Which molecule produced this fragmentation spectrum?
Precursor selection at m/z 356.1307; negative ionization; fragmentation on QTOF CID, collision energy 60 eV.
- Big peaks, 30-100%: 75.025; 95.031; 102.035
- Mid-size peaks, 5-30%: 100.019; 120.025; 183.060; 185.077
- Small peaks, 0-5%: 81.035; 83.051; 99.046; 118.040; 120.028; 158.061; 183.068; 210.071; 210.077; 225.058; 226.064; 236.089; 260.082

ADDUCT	[M-H]-
FRAGMENTS	185.077 C13H10F-, 120.025 C7H3FN-, 102.035 C7H4N-, 100.019 C7H2N-, 95.031 C6H4F-
FORMULA	C20H20FNO4
SMILES	O1C(C(=O)NC(c2ccccc2)c2cccc(F)c2)CC(C)C1C(=O)O
NAME	rac-(2R,3R,5R)-5-{[(3-fluorophenyl)(phenyl)methyl]carbamoyl}-3-methyloxolane-2-carboxylic acid
